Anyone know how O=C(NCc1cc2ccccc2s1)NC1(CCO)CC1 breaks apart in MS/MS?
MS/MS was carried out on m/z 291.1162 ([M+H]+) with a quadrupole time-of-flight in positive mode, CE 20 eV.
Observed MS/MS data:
72.082 = 28 <C4H10N+>; 84.082 = 197 <C5H10N+>; 102.092 = 1000 <C5H12NO+>; 147.027 = 168 <C9H7S+>; 291.117 = 23 <C15H19N2O2S+>
CCS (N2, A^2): 240.3
